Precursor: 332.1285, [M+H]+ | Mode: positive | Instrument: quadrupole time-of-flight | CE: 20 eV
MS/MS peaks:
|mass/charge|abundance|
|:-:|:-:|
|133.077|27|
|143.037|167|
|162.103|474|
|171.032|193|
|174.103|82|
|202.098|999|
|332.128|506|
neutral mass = 331.1200
candidate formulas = C18H18FNO4 (-2.3 ppm), C16H18ClN5O (+3.7 ppm), C15H18N5O2P (+4.3 ppm), C14H22FN3OS2 (+7.2 ppm); 61 CHNOPSFCl formulas within 10 ppm
formula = C16H18ClN5O
fragments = 202.098 C11H12N3O+; 171.032 C7H8ClN2O+; 162.103 C9H12N3+
smiles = Cc1nn(CC(=O)N(C)c2nc3ccccc3n2C)c(C)c1Cl
